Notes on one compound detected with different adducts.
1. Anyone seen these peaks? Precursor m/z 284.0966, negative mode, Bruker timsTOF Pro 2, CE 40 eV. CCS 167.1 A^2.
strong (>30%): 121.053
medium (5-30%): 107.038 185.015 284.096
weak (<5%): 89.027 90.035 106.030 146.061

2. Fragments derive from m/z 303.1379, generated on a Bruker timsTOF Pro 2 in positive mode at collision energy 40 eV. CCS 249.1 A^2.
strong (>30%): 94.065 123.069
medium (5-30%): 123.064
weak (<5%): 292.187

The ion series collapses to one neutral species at 285.1039 from 284.0966 as [M-H]-; 285.1041 from 303.1379 as [M+NH4]+.
FORMULA	C13H19NO4S
FRAGMENTS	from the [M+NH4]+ precursor, 123.069 C7H9NO+, 94.065 C6H8N+
SMILES	COc1cccc(NS(=O)(=O)CC2CCCCO2)c1
